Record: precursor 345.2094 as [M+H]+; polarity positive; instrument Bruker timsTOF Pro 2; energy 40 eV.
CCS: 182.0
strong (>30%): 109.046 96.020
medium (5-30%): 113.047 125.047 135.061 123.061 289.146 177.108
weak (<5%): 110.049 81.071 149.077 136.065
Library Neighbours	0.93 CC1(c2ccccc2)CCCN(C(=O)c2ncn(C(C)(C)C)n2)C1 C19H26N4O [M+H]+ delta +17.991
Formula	C19H25FN4O
Smiles	CC1(Cc2ccc(F)cc2)CCCN1C(=O)c1ncn(C(C)(C)C)n1
